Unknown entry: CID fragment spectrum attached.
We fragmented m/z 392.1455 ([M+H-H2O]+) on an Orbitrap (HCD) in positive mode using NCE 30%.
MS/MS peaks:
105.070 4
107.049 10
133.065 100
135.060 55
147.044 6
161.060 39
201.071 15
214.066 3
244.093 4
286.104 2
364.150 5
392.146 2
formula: C24H21F2NO3
name: Ezetimibe
smiles: O=C1C(CCC(O)c2ccc(F)cc2)C(c2ccc(O)cc2)N1c1ccc(F)cc1
